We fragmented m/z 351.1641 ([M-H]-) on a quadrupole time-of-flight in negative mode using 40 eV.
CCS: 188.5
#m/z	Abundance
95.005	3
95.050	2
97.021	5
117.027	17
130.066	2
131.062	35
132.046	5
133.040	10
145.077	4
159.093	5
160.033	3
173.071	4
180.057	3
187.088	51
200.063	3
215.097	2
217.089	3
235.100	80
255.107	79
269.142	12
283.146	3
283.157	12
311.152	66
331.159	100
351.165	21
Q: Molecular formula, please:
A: C17H22F2N4O2
Q: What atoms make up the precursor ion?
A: C17H21F2N4O2-
Q: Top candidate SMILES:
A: C(=O)(CC1(C)CC1)N1CC2CCC(C1)N2C(=O)c1cc(C(F)F)[nH]n1
